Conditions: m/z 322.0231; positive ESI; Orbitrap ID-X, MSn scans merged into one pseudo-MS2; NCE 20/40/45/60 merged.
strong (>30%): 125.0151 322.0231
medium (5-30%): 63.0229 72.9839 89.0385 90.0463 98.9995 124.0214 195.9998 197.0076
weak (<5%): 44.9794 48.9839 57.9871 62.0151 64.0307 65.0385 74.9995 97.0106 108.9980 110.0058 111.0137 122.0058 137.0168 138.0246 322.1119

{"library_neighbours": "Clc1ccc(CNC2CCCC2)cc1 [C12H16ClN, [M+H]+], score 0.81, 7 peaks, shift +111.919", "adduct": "[M+H]+", "formula": "C14H12ClN3S2", "fragments": "197.0076 C7H7N3S2+; 195.9998 C7H6N3S2+; 125.0151 C7H6Cl+; 90.0463 C7H6+; 89.0385 C7H5+", "rdbe": "10", "smiles": "Cn1c(SCc2ccccc2Cl)nnc1-c1cccs1"}
